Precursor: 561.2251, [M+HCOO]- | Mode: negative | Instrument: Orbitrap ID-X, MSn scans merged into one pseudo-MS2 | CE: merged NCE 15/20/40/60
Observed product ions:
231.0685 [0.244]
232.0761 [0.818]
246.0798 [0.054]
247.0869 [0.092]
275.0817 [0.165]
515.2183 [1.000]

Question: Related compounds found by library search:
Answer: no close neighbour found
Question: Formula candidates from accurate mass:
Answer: C18H35F2N6O7P (-0.8 ppm), C31H28N6O2 (-0.9 ppm), C23H46ClO4PS2 (+1.0 ppm), C22H30FN10O2P (-1.1 ppm), C20H39ClF2N6OS2 (-2.8 ppm); 160 CHNOPSFCl formulas within 5 ppm
Question: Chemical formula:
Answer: C31H28N6O2
Question: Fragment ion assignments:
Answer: 515.2183 C31H27N6O2-; 275.0817 C17H11N2O2-; 247.0869 C16H11N2O-; 232.0761 C16H10NO-
Question: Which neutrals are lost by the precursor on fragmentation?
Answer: CH2O2 (formic acid from the adduct) to 515.2183
Question: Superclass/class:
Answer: Organoheterocyclic compounds > Isoindoles and derivatives > Isoindolines
Question: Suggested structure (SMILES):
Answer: c1ccc2c(C3NC(=O)c4ccc(O)cc43)c(CNCc3ccc4ccn(Cc5cn(C)cn5)c4c3)[nH]c2c1
